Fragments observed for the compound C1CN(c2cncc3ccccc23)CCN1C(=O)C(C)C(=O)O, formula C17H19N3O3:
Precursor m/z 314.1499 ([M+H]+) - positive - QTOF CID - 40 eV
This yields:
270.1610,3
227.1186,2
214.1347,100
197.1077,3
171.0920,31
169.0768,3
157.0765,7
132.0812,10
126.0921,3
83.0611,9
Collision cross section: 168.2
